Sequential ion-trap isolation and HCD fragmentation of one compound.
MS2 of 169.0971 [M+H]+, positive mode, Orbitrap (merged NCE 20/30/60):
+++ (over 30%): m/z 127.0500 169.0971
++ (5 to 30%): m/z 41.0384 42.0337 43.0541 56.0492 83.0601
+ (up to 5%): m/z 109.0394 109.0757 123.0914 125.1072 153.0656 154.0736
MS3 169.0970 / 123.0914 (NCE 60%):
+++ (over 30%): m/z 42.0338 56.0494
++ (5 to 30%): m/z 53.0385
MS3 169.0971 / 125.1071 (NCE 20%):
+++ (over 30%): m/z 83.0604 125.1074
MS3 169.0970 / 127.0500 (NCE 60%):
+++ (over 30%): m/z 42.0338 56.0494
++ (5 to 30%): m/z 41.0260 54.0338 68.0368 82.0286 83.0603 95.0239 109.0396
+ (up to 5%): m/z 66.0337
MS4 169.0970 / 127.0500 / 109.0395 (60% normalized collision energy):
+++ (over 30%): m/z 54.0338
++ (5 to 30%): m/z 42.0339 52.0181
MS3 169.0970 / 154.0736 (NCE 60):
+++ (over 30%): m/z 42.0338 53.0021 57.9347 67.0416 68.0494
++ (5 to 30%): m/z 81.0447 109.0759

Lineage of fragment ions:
C8H13N2O2+, minus CH2O2 gives C7H11N2+
C8H13N2O2+, minus CO2 gives C7H13N2+
C8H13N2O2+, minus C3H6 gives C5H7N2O2+, minus H2O gives C5H5N2O+
C8H13N2O2+, minus CH3 gives C7H10N2O2+
Q: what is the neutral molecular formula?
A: C8H12N2O2
Q: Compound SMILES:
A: CC(C)c1cc(C(=O)O)n(C)n1
